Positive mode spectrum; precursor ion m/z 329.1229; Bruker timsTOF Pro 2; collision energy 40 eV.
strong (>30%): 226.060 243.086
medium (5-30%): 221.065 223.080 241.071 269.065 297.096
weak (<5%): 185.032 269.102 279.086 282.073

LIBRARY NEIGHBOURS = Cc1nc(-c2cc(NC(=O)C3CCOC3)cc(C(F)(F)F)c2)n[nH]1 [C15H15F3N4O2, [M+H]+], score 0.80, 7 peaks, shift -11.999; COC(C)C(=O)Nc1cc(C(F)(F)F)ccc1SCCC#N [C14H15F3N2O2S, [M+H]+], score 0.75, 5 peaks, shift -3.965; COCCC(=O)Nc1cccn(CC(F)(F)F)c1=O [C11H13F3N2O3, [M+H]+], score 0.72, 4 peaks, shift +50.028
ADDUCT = [M+H]+
FORMULA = C14H15F3N4O2
FRAGMENTS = 243.086 C10H10F3N4+; 241.071 C12H9N4O2+; 226.060 C10H7F3N3+
NAME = 3-methoxy-N-[3-(5-methyl-1H-1,2,4-triazol-3-yl)-5-(trifluoromethyl)phenyl]propanamide
SMILES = COCCC(=O)Nc1cc(-c2n[nH]c(C)n2)cc(C(F)(F)F)c1
